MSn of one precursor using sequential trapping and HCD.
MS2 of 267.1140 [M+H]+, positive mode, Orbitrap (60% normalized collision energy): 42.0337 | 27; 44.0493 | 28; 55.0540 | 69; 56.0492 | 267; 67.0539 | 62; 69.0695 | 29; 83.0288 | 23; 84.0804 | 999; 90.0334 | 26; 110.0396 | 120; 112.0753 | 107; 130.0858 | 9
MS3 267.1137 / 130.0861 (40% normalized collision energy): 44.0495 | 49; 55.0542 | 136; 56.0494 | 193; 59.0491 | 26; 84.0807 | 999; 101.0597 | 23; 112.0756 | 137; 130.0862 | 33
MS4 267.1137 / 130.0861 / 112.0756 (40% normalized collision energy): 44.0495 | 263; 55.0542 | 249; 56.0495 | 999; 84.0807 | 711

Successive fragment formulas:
C13H16FN2O3+, minus C7H4FNO gives C6H12NO2+, minus H2O gives C6H10NO+
1. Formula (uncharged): C13H15FN2O3
2. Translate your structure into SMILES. C1CCN(C(=O)Nc2ccccc2F)CC1C(=O)O
